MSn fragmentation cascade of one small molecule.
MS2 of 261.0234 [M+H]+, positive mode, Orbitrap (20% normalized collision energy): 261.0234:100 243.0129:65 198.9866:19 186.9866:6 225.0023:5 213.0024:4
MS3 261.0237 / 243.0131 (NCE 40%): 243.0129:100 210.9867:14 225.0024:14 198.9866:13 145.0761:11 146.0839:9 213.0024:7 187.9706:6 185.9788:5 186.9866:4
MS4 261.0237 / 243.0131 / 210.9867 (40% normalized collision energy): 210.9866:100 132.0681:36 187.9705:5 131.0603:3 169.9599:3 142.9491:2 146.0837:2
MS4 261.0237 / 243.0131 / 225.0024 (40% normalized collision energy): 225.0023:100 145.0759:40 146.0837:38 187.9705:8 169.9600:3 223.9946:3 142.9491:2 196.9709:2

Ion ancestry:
C9H14BrN2O2+, minus H2O gives C9H12BrN2O+, minus CH4O gives C8H8BrN2+
C9H14BrN2O2+, minus H2O gives C9H12BrN2O+, minus H2O gives C9H10BrN2+
1. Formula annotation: C9H13BrN2O2
2. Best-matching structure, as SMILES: Cc1nc(NC(CO)CO)ccc1Br
